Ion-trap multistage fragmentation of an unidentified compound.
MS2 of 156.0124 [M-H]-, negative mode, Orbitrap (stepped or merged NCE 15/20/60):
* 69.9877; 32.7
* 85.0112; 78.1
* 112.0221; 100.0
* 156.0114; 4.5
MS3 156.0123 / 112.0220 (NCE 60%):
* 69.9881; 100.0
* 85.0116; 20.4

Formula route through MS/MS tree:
C6H6NO2S-, minus CO2 gives C5H6NS-
Formula	C6H7NO2S
Smiles	CCc1ncsc1C(=O)O
